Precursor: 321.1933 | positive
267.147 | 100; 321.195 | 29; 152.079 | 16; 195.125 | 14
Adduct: [M+H]+
Candidate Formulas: C13H25FN4O4 (+0.1 ppm), C16H24N4O3 (+3.7 ppm), C15H28O7 (+7.9 ppm), C16H27ClF2N2 (+9.2 ppm); 20 CHNOPSFCl formulas within 10 ppm
Formula: C16H24N4O3
Fragments: 267.147 C12H19N4O3+, 195.125 C9H15N4O+
Groups: amide, methoxy, piperazine, pyrimidine
Name: 2-(cyclopropylmethoxy)-1-[4-(4-methoxypyrimidin-2-yl)piperazin-1-yl]propan-1-one
Smiles: c1(N2CCN(C(=O)C(C)OCC3CC3)CC2)nccc(OC)n1
Instrument: Bruker timsTOF Pro 2
Collision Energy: 20 eV
Ccs: 173.1
